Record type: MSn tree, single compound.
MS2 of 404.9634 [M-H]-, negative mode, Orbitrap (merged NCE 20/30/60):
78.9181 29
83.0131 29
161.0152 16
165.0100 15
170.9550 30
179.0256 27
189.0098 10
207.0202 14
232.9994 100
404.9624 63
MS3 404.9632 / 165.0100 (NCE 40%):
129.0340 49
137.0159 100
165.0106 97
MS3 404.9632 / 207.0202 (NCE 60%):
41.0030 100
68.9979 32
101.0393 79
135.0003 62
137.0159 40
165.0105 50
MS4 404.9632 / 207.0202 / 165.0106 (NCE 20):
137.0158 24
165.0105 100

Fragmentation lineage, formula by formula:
C17H11BrClN2O3-, minus C7H10BrClO2 gives C10HN2O-
Formula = C17H12BrClN2O3
Smiles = c1cc(Cl)ccc1C1C(C(C)=O)=C(O)C(=O)N1c1ccc(Br)cn1
